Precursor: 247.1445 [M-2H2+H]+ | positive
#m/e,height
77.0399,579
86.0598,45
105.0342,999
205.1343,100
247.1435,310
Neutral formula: C14H22N2O2. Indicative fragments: 77.0399 = phenyl. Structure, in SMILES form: COc1cccc(C(C)NCC(=O)NC(C)C)c1. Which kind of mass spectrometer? Bruker timsTOF Pro 2. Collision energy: stepped 20/40/60 eV. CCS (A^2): 151.7.
